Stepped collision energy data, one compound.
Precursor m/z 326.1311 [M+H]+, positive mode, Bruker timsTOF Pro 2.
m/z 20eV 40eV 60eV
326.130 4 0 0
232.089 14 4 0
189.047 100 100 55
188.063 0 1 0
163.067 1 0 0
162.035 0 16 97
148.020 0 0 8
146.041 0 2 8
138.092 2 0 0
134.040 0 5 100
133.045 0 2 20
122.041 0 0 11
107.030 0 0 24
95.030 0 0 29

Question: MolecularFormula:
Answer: C18H16FN3O2
Question: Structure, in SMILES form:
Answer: O=C(NCCOc1ccccc1)c1c[nH]nc1-c1ccc(F)cc1
